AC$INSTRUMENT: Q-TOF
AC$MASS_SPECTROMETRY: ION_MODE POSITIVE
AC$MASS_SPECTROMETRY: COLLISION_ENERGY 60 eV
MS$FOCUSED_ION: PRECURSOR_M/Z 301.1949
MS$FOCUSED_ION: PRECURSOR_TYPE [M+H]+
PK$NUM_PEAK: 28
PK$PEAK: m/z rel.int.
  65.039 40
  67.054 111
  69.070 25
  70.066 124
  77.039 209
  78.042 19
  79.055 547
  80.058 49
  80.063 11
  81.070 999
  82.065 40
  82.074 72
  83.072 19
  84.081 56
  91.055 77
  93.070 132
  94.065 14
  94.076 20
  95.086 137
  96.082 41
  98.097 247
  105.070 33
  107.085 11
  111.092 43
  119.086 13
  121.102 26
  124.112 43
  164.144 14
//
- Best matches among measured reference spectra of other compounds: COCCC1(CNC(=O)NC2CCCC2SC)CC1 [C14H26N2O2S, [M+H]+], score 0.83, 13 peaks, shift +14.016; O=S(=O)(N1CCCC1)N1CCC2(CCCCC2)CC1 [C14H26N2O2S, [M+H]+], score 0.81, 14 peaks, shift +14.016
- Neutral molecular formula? C15H28N2O2S
- Which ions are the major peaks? 98.097 C6H12N+; 81.070 C6H9+; 79.055 C6H7+
- Any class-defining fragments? 84.081 = tetrahydropyridinium (piperidine type)
- Report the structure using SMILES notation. CC1=CCCC(C)C1CN1CCC(NS(C)(=O)=O)CC1
